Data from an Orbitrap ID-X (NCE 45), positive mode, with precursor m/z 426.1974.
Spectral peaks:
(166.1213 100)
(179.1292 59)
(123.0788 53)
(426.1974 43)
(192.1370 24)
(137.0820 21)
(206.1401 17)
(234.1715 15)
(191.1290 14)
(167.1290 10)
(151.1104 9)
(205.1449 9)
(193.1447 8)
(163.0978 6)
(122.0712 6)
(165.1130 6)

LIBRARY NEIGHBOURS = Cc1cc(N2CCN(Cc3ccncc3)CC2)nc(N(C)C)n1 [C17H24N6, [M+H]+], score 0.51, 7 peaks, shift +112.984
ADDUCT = [M+H]+
CANDIDATE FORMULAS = C21H32ClN3O2S (-0.6 ppm), C22H33ClNO3P (+3.4 ppm), C22H27N5O2S (+3.7 ppm), C13H30F3N5O5S (-4.4 ppm); 61 CHNOPSFCl formulas within 5 ppm
FORMULA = C22H27N5O2S
GROUPS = sulfonamide, benzene ring, piperazine
SMILES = c1cccc2cc(S(=O)(=O)N3CCN(c4ccc(N(CC)CC)nn4)CC3)ccc12
